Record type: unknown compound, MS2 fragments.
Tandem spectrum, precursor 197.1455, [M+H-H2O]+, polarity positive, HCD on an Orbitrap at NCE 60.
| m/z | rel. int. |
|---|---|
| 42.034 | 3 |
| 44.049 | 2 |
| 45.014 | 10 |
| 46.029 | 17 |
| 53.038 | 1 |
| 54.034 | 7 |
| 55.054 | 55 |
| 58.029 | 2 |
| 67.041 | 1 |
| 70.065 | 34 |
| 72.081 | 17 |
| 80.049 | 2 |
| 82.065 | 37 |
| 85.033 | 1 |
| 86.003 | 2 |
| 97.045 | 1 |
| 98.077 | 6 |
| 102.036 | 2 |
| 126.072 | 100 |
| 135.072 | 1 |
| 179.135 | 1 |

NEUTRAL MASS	214.1489
PRECURSOR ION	C9H18BN2O2+
FRAGMENTS	126.072 C5H9BNO2+, 98.077 C4H9BNO+, 82.065 C5H8N+, 72.081 C4H10N+, 70.065 C4H8N+, 55.054 C4H7+, 54.034 C3H4N+, 45.014 BH2O2+
DIAGNOSTIC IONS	72.081 = valine immonium, 70.065 = pyrrolinium (proline/pyrrolidine immonium)
FORMULA	C9H19BN2O3
RDBE	2
CLASS	Organic acids and derivatives > Carboxylic acids and derivatives > Amino acids, peptides, and analogues
GROUPS	amide, primary amine, pyrrolidine
SMILES	CC(C)C(N)C(=O)N1CCCC1B(O)O
NAME	Talabostat
